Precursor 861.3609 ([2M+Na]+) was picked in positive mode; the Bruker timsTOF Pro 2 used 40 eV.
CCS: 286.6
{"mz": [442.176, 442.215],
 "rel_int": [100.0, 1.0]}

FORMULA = C21H26FN3O5
